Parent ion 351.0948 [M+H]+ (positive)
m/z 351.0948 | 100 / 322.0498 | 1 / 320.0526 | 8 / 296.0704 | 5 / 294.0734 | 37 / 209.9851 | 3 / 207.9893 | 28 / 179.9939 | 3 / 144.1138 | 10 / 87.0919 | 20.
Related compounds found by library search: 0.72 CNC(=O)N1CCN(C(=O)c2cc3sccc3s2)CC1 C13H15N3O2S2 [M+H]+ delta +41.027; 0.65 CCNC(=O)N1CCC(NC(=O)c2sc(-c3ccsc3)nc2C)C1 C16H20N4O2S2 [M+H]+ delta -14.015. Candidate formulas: C15H18N4O2S2 (+1.2 ppm), C12H19F4O5P (-8.9 ppm), C13H19ClF4O4 (-9.4 ppm); 118 CHNOPSFCl formulas within 10 ppm. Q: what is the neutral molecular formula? C15H18N4O2S2. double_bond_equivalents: 9. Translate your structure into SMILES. c1sc(-c2ccsc2)nc1CC(=O)N1CCN(C(=O)NC)CC1. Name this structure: N-methyl-4-{2-[2-(thiophen-3-yl)-1,3-thiazol-4-yl]acetyl}piperazine-1-carboxamide. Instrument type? Bruker timsTOF Pro 2. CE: 20 eV. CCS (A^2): 170.6.
